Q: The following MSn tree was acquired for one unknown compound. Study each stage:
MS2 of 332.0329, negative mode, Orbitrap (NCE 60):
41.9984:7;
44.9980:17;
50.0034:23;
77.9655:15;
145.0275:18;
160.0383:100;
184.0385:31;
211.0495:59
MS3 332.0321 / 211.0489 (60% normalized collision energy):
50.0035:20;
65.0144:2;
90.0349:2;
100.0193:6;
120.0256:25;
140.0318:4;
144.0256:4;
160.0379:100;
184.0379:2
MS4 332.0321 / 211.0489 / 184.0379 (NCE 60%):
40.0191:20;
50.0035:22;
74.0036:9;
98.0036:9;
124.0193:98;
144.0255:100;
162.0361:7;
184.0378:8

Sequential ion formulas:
C12H9F3N3O3S-, minus C2H3NO3S gives C10H6F3N2-, minus CHN gives C9H5F3N-
Q: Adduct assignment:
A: [M-H]-
Q: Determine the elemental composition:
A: C12H10F3N3O3S
Q: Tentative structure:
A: C(C)(=O)NS(=O)(=O)c1cnn(-c2cccc(C(F)(F)F)c2)c1
